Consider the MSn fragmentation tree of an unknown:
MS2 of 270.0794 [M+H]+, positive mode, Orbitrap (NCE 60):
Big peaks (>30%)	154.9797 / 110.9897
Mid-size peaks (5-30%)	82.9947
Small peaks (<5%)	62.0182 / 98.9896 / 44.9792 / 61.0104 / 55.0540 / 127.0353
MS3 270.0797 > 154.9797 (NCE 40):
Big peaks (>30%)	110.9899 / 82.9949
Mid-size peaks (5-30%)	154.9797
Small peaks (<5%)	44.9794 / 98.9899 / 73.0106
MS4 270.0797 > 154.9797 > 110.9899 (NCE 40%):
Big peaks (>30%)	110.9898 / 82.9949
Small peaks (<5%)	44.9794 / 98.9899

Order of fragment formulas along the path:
C12H16NO4S+ -(C6H13NO)-> C6H3O3S+ -(CO2)-> C5H3OS+
1. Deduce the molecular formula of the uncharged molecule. C12H15NO4S
2. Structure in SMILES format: CCC1COCCN1C(=O)c1ccc(C(=O)O)s1
